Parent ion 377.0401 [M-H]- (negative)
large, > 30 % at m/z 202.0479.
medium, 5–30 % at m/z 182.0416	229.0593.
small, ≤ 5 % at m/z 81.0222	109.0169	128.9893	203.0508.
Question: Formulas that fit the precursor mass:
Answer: C13H16F5O3PS (-1.1 ppm), C9H20Cl2N6O2S2 (+2.0 ppm), C17H12F2N2O4S (-3.2 ppm), C15H11F5N2O2S (+3.3 ppm), C14H13ClF6O3 (+4.3 ppm); 196 CHNOPSFCl formulas within 10 ppm
Question: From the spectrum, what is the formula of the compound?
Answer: C17H12F2N2O4S
Question: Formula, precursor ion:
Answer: C17H11F2N2O4S-
Question: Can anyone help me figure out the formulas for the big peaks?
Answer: 202.0479 C12H6F2N-; 182.0416 C12H5FN-; 81.0222 C4H3NO-
Question: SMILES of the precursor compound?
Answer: O=C(O)c1cc(S(=O)(=O)Nc2ccc(F)cc2-c2ccc(F)cc2)c[nH]1
Question: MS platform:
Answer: Bruker timsTOF Pro 2
Question: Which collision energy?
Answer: 60 eV
Question: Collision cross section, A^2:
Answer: 174.0
